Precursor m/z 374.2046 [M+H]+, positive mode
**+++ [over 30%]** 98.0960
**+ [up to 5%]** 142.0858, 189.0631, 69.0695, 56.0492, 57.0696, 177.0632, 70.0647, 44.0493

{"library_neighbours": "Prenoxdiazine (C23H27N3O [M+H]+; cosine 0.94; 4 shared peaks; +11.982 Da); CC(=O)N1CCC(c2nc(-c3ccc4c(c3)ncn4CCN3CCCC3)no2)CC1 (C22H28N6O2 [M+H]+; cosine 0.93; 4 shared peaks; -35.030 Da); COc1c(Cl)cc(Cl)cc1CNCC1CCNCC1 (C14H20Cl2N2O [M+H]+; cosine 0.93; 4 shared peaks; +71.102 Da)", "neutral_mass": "373.1977", "formula": "C18H26F3N3O2", "fragments": "98.0960 C6H12N+", "smiles": "CN(CC1CCN(C(=O)OC(C)(C)C)CC1)c1cc(C(F)(F)F)ccn1", "name": "tert-butyl 4-({methyl[4-(trifluoromethyl)pyridin-2-yl]amino}methyl)piperidine-1-carboxylate", "instrument": "Orbitrap ID-X", "collision_energy": "NCE 60%"}
